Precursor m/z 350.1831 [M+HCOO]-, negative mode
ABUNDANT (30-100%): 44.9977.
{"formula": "C15H23N5O2", "groups": "alcohol, urea, piperazine", "smiles": "C1CC(NC(=O)N2CCN(c3cnccn3)CC2)CCC1O", "instrument": "Orbitrap ID-X", "collision_energy": "NCE 60"}
